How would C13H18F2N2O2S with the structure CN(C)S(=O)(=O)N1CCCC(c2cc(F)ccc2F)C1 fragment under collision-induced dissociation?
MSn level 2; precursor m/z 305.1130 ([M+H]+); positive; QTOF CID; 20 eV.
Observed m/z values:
mass,intensity,assignment
108.0116,0.11,C2H6NO2S+
127.0354,0.09,C7H5F2+
137.0385,0.16,
167.0669,0.12,C10H9F2+
181.0827,0.05,C11H11F2+
196.0938,0.86,C11H12F2N+
198.1059,0.04,
241.1508,0.05,
260.0548,0.04,C11H12F2NO2S+
305.1135,1.00,C13H19F2N2O2S+
